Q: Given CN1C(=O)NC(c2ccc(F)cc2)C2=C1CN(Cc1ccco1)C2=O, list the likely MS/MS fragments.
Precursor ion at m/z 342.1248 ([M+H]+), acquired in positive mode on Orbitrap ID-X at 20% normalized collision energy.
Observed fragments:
[81.0333,7]
[231.0928,6]
[274.0985,100]
[342.1243,5]
